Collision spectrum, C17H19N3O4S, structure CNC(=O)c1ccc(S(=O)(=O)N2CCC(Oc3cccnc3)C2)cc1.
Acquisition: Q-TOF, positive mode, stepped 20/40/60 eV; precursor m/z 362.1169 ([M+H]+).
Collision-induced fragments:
362.1175 (1000) C17H20N3O4S+
96.0451 (569) C5H6NO+
134.0608 (134) C8H8NO+
103.0185 (126) C7H3O+
267.1130 (48)
331.0755 (46) C16H15N2O4S+
267.0805 (38) C12H15N2O3S+
106.0659 (37) C7H8N+
198.0223 (31) C8H8NO3S+
344.1066 (25) C17H18N3O3S+
